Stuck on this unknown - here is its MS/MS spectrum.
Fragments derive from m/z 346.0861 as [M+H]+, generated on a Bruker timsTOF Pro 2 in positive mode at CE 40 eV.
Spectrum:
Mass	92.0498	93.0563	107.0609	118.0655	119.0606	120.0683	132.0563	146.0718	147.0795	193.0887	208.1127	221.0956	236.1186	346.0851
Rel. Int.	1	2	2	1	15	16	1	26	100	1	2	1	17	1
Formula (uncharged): C16H15N3O4S. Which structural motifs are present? carboxylic acid, aniline nitrogen, sulfonamide, benzene ring, pyrazole. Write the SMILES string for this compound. OC(=O)Cc1ccc(S(=O)(=O)Nc2cc(C)c3cn[nH]c3c2)cc1.
